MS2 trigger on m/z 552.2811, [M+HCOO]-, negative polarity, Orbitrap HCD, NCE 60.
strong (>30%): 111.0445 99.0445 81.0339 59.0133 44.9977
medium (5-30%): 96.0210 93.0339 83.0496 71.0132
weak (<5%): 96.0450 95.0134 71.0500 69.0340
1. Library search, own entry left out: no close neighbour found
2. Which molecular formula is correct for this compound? C27H41NO8
3. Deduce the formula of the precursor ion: C28H42NO10-
4. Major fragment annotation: 111.0445 C6H7O2-; 99.0445 C5H7O2-; 81.0339 C5H5O-; 59.0133 C2H3O2-; 44.9977 CHO2-
5. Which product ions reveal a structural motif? 59.0133 = acetate or sugar cross-ring ion
6. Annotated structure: CC(=O)OC(C)C=CC(=O)NC1CC(C)C(CC=C(C)C=CC2OC(C)(O)CC3(CO3)C2O)OC1C
7. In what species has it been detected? Burkholderia thailandensis
